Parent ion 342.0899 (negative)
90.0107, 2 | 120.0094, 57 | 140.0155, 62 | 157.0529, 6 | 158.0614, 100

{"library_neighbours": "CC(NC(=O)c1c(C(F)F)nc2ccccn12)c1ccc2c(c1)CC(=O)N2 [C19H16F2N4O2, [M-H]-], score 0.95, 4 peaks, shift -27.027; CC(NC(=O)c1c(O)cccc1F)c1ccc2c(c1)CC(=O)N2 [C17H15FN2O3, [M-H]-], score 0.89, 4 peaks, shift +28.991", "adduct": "[M-H]-", "neutral_mass": "343.0968", "candidate_formulas": "C17H14FN3O4 (+1.0 ppm), C14H18ClF4NO2 (+2.8 ppm), C15H14ClN7O (+6.8 ppm); 80 CHNOPSFCl formulas within 10 ppm", "formula": "C17H14FN3O4", "smiles": "c1cc([N+](=O)[O-])cc(F)c1C(=O)NC(C)c1ccc2c(c1)CC(=O)N2", "instrument": "Bruker timsTOF Pro 2", "collision_energy": "40 eV", "ccs": "183.8"}
